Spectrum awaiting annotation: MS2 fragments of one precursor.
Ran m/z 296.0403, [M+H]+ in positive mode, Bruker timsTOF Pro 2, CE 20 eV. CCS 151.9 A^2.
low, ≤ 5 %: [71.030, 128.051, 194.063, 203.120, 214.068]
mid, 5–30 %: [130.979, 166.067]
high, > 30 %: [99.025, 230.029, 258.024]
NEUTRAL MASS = 295.0326
PRECURSOR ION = C10H12F2NO5S+
FRAGMENTS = 230.029 C6H10F2NO4S+
FORMULA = C10H11F2NO5S
RDBE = 5
GROUPS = carboxylic acid; sulfonamide; piperidine; furan
SMILES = O=C(O)C1CN(S(=O)(=O)c2ccoc2)CCC1(F)F
